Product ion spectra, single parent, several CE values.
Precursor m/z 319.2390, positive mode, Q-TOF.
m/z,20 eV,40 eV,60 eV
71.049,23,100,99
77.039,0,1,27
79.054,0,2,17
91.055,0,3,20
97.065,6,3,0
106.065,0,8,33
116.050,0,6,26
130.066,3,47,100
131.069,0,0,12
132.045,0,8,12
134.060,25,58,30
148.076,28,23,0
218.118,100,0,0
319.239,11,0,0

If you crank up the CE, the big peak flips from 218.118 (C13H16NO2+) to 130.066 (C9H8N+).
Ion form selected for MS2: [M+H]+
Product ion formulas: 218.118 C13H16NO2+, 148.076 C9H10NO+, 134.060 C8H8NO+, 132.045 C8H6NO+, 130.066 C9H8N+, 116.050 C8H6N+, 106.065 C7H8N+, 91.055 C7H7+
Formula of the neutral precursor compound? C19H30N2O2
Resolved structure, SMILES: CCCN(C(=O)c1ccccc1NCCC1CCCO1)C(C)C
